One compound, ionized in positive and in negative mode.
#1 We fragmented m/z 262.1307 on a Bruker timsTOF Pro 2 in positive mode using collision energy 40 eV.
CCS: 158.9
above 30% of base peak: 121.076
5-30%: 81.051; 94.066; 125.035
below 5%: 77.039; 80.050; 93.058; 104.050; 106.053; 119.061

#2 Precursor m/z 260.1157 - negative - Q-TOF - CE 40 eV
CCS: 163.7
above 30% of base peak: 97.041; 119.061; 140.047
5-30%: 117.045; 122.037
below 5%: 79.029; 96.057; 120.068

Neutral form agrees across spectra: 261.1234 from 262.1307 as [M+H]+; 261.1230 from 260.1157 as [M-H]-.
Write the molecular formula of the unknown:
C12H15N5O2
Annotate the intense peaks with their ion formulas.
from the [M+H]+ precursor, 125.035 C5H5N2O2+, 121.076 C7H9N2+, 104.050 C7H6N+, 94.066 C6H8N+, 80.050 C5H6N+
SMILES:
Cn1cc(C(=O)NC2CCCc3cn[nH]c32)[nH]c1=O
